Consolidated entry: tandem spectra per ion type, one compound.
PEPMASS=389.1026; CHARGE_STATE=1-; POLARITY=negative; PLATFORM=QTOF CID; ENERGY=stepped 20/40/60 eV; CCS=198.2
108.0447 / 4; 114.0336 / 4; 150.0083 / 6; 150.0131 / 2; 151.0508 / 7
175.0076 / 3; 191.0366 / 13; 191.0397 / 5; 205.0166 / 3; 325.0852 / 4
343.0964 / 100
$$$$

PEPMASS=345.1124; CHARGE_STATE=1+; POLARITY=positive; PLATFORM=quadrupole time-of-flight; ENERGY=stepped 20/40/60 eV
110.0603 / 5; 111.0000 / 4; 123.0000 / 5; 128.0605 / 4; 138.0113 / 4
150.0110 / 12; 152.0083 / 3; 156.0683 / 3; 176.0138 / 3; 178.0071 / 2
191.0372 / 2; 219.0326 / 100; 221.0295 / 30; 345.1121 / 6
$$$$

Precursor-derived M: 344.1044 from 389.1026 as [M+HCOO]-, 344.1051 from 345.1124 as [M+H]+.
Question: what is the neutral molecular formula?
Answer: C17H17ClN4O2
Question: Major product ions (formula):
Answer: from the [M+H]+ precursor, 219.0326 C11H8ClN2O+; 111.0000 C6H4Cl+; 110.0603 C6H8NO+
Question: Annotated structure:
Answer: Cc1nn(-c2ccc(Cl)cc2)cc1C(=O)NCc1nc(C)c(C)o1
Question: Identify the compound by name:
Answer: 1-(4-chlorophenyl)-N-[(4,5-dimethyl-1,3-oxazol-2-yl)methyl]-3-methyl-1H-pyrazole-4-carboxamide
